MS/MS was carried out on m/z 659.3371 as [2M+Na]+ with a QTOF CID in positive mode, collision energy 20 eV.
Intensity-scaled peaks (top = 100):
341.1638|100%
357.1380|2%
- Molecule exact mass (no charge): 318.1744
- Chemical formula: C18H23FN2O2
- Precursor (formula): C36H46F2N4NaO4+
